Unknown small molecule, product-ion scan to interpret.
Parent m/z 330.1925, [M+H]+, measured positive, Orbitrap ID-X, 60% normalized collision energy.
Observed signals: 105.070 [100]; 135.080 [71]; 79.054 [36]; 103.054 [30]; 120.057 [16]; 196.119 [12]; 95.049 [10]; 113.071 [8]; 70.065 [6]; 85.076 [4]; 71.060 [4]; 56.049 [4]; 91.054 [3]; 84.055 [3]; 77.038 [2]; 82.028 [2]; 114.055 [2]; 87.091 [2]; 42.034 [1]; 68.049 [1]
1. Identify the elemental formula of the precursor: C17H24N5O2+
2. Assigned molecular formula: C17H23N5O2
3. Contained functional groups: amide, methoxy, tertiary amine, benzene ring, piperazine
4. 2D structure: O(C)c1cccc(C(C)N2CCN(C(=O)c3cnnn3C)CC2)c1
5. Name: 1-[1-(3-methoxyphenyl)ethyl]-4-(1-methyl-1H-1,2,3-triazole-5-carbonyl)piperazine
